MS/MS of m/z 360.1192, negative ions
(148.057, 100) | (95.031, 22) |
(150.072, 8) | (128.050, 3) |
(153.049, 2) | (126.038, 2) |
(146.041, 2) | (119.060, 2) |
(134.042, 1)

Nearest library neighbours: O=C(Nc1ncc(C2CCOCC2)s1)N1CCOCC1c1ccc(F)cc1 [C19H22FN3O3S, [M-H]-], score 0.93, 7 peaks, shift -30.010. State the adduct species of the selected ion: [M-H]-. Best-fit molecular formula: C18H20FN3O2S. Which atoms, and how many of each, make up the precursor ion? C18H19FN3O2S-. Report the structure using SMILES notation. O=C(Nc1nc2c(s1)CCCC2)N1CCOCC1c1ccc(F)cc1. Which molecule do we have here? 3-(4-fluorophenyl)-N-(4,5,6,7-tetrahydro-1,3-benzothiazol-2-yl)morpholine-4-carboxamide. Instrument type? Bruker timsTOF Pro 2. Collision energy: 60 eV. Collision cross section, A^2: 191.7.
